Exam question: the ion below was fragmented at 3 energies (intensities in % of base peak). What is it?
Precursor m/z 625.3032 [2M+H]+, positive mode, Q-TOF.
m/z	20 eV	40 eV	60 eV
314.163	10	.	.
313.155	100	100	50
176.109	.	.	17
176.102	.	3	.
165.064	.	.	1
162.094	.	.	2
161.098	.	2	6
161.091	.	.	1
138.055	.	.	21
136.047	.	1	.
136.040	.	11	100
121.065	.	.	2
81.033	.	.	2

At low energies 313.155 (C18H21N2O3+) dominates the spectrum; 136.040 (C7H6NO2+) does so at high energies.
Identify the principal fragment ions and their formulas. 313.155 C18H21N2O3+; 176.109 C11H14NO+; 138.055 C7H8NO2+; 136.040 C7H6NO2+
Molecular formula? C18H20N2O3
Top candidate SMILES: COc1cccc(C2CCCN2C(=O)c2ccc(=O)n(C)c2)c1
